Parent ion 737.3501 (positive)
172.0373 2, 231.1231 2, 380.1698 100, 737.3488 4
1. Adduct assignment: [2M+Na]+
2. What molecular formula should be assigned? C18H23N5O3
3. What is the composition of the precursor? C36H46N10NaO6+
4. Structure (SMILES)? C1CC1c1n[nH]c(C2CC(OC)CN2C(=O)Cn2ccc(C)cc2=O)n1
5. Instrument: Bruker timsTOF Pro 2
6. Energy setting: stepped 20/40/60 eV
7. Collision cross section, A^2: 260.4
